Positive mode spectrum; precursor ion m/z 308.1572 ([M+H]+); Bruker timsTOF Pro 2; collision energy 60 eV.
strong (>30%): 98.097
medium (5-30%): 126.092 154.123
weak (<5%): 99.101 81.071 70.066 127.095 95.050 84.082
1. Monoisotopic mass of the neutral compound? 307.1496
2. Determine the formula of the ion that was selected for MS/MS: C16H20F2N3O+
3. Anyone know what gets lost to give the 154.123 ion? C7H4F2N2
4. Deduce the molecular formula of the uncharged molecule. C16H19F2N3O
5. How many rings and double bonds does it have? 8
6. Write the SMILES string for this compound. c1c(C#N)cc(F)c(NCCCN2CCCCCC2=O)c1F
7. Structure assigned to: 3,5-difluoro-4-{[3-(2-oxoazepan-1-yl)propyl]amino}benzonitrile
